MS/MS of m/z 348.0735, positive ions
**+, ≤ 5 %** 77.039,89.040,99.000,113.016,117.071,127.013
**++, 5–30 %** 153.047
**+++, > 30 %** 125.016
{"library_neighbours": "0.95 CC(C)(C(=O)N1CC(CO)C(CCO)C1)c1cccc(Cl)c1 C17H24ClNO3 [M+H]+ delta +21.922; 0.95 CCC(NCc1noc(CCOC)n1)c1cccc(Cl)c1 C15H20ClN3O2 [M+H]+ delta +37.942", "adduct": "[M+H]+", "neutral_mass": "347.0648", "candidate_formulas": "C14H13ClF3N3O2 (+4.0 ppm), C12H7F2N9O2 (-8.2 ppm), C14H10F5N3O2 (-8.9 ppm); 96 CHNOPSFCl formulas within 10 ppm", "formula": "C14H13ClF3N3O2", "groups": "amide; benzene ring; trifluoromethyl; aryl chloride", "smiles": "CC(C)(C(=O)NCc1nc(C(F)(F)F)no1)c1cccc(Cl)c1", "instrument": "Bruker timsTOF Pro 2", "collision_energy": "60 eV"}
